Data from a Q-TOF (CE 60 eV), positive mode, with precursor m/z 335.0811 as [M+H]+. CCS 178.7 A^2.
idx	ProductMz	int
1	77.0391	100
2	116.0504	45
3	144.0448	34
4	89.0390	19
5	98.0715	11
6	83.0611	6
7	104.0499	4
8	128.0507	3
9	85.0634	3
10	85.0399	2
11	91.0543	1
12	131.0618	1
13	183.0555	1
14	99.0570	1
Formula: C14H14N4O4S
Fragments: 144.0448 C9H6NO+; 128.0507 C9H6N+; 116.0504 C8H6N+; 77.0391 C6H5+
Smiles: CN(C)S(=O)(=O)Cc1noc(-c2cc(-c3ccccc3)no2)n1
